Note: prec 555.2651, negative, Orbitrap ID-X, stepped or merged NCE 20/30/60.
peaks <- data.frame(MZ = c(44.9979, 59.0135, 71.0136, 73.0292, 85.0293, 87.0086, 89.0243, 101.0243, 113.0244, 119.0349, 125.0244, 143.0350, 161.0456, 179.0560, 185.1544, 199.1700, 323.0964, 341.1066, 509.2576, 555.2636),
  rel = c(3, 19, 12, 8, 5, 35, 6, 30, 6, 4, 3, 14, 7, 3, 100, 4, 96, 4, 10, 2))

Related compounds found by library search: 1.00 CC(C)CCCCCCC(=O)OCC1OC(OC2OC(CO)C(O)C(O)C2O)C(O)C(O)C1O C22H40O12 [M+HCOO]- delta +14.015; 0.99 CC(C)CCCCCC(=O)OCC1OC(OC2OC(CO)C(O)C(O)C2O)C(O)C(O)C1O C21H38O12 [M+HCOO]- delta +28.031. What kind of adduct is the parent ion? [M+HCOO]-. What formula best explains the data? C23H42O12. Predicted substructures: ester, alcohol, glycoside, long alkyl chain. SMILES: CC(C)CCCCCCCC(=O)OCC1OC(OC2OC(CO)C(O)C(O)C2O)C(O)C(O)C1O.
